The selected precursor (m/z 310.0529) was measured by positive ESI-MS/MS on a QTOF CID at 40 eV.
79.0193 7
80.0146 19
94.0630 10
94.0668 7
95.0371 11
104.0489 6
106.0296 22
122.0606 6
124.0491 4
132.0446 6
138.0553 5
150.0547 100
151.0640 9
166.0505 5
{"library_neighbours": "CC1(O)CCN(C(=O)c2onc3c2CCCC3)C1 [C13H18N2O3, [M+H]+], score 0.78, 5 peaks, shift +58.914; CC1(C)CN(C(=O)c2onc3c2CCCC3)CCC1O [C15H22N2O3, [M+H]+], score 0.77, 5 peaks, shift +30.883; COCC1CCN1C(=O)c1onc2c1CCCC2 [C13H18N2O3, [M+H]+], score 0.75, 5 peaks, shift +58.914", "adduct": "[M+H]+", "formula": "C14H12FNO4S", "fragments": "150.0547 C8H8NO2+, 138.0553 C7H8NO2+, 132.0446 C8H6NO+, 104.0489 C7H6N+, 95.0371 C5H5NO+", "smiles": "O=S(=O)(Nc1ccc2c(c1)OCCO2)c1ccccc1F"}
